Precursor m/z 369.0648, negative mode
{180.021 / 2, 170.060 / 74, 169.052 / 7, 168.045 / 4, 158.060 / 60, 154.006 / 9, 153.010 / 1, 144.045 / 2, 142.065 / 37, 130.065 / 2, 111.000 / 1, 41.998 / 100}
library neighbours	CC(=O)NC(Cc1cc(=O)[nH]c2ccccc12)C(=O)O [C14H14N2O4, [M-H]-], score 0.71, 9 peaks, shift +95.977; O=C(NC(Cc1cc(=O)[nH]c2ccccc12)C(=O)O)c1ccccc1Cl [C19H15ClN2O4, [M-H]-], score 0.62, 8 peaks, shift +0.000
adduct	[M-H]-
formula	C19H15ClN2O4
fragments	41.998 CNO-
smiles	O=C(NC(Cc1cc(=O)[nH]c2ccccc12)C(=O)O)c1ccc(Cl)cc1
name	rebamipide
instrument	Orbitrap ID-X
collision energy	60% (normalized)
